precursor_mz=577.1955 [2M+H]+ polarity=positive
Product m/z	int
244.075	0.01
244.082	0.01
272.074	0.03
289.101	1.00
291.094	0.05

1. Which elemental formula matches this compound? C15H16N2O2S
2. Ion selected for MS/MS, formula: C30H33N4O4S2+
3. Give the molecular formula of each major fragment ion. 289.101 C15H17N2O2S+
4. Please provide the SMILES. Cc1cc(C(=O)Nc2ccc(CC(N)=O)cc2)sc1C
5. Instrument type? Bruker timsTOF Pro 2
6. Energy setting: 20 eV
7. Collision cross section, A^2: 241.5
